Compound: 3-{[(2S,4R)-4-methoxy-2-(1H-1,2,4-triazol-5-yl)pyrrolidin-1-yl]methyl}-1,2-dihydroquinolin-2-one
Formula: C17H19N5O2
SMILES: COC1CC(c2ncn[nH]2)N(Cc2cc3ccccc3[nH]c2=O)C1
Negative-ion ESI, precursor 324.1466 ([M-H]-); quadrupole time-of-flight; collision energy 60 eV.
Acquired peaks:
strong (>30%): 93.0206 [C3HN4-] 108.0569 [C5H6N3-] 133.0515 [C6H5N4-] 135.0666 144.0451 [C9H6NO-] 157.0531 167.0934
medium (5-30%): 81.0332 82.0413 [C3H4N3-] 94.0409 [C4H4N3-] 106.0412 [C5H4N3-] 107.0485 109.0516 [C4H5N4-] 116.0490 169.0404 173.0707
CCS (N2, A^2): 177.7
